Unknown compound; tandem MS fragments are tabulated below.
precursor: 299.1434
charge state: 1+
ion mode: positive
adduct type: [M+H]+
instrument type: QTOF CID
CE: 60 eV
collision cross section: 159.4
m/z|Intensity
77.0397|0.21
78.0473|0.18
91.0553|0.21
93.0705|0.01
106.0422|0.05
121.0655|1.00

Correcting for [M+H]+, the parent compound comes out at 299.1434 - 1.0073 = 298.1361 Da.
Candidates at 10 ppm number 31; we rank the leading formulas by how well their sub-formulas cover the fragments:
C22H18O +1.2 ppm, 100%
C19H19FO2 -2.6 ppm, 100%
C14H22N2O3S +3.4 ppm, 100%
C16H20F2O3 -6.5 ppm, 100%
Tie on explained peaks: C14H22N2O3S vs C22H18O. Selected C14H22N2O3S at +3.4 ppm, RDBE 5.
How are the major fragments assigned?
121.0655 C8H9O+, loss of C6H14N2O2S; methoxybenzyl
106.0422 C7H6O+, loss of C7H17N2O2S
91.0553 C7H7+, loss of C7H16N2O3S; benzyl/tropylium
78.0473 C6H6+, loss of C8H17N2O3S
77.0397 C6H5+, loss of C8H18N2O3S; phenyl
Each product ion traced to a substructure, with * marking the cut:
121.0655 *Cc1ccc(OC)cc1
106.0422 *c1ccc(OC)cc1
91.0553 *Cc1ccc(*)cc1
78.0473 *c1ccc(*)cc1
Solution: N-[(4-methoxyphenyl)methyl]-3-methylpiperidine-1-sulfonamide (C14H22N2O3S), SMILES COc1ccc(CNS(=O)(=O)N2CCCC(C)C2)cc1.
